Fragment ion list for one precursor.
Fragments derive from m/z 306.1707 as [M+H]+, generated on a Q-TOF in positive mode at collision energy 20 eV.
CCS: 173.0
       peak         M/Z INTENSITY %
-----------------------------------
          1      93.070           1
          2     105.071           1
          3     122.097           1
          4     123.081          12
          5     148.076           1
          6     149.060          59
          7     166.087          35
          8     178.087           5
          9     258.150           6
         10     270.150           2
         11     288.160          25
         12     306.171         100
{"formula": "C17H23NO4", "smiles": "O=C(NC1CC(O)C12CCOCC2)c1occ2c1CCCC2", "name": "N-[(1R,3R)-3-hydroxy-7-oxaspiro[3.5]nonan-1-yl]-4,5,6,7-tetrahydro-2-benzofuran-1-carboxamide"}
